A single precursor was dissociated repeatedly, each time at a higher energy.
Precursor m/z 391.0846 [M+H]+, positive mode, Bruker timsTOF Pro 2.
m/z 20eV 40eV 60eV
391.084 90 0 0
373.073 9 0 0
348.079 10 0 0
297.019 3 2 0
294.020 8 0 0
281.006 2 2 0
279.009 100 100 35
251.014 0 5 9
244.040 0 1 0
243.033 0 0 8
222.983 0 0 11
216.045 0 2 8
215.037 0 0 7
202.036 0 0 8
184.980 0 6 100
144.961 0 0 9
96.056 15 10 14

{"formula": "C17H16Cl2N6O", "smiles": "Cn1ncc(CNC(=O)c2nn(-c3ccc(Cl)cc3Cl)c3c2CCC3)n1"}
